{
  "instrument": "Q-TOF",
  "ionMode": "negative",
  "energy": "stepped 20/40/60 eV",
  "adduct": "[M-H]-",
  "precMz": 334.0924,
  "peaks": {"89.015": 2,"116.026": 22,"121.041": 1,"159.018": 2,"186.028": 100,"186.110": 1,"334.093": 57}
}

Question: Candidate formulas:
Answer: C11H18ClN5O5 (+0.1 ppm), C15H12F3N5O (+0.8 ppm), C10H21ClF2N3O3P (+5.9 ppm), C15H17F4NOS (+8.9 ppm), C10H19F2NO9 (-9.3 ppm); 73 CHNOPSFCl formulas within 10 ppm
Question: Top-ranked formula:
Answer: C15H12F3N5O
Question: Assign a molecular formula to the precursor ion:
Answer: C15H11F3N5O-
Question: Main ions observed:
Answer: 186.028 C7H3F3N3-, 116.026 C6H2N3-
Question: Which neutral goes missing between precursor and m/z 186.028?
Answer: C8H8N2O
Question: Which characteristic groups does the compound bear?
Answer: amide; nitrile; pyridine; trifluoromethyl
Question: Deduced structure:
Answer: N#Cc1ccc(C(F)(F)F)nc1NCCNC(=O)c1cccnc1
Question: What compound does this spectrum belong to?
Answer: N-(2-{[3-cyano-6-(trifluoromethyl)pyridin-2-yl]amino}ethyl)pyridine-3-carboxamide
